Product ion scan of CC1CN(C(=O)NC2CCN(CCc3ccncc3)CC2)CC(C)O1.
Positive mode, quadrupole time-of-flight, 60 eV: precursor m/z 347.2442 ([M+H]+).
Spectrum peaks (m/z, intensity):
* 70.0650 5% C4H8N+
* 77.0384 8% C6H5+
* 78.0336 9% C5H4N+
* 79.0538 8% C6H7+
* 80.0501 3% C5H6N+
* 84.0443 100% C4H6NO+
* 94.0654 10% C6H8N+
* 96.0441 7% C5H6NO+
* 96.0807 15% C6H10N+
* 98.0965 17% C6H12N+
* 106.0652 93% C7H8N+
* 114.0919 10% C6H12NO+
* 116.1068 14% C6H14NO+
* 135.0905 5% C8H11N2+
* 139.0865 73% C7H11N2O+
* 142.0868 72% C7H12NO2+
* 153.1027 10% C8H13N2O+
* 189.1390 6% C12H17N2+
* 211.1443 20% C11H19N2O2+
* 232.1447 9% C13H18N3O+
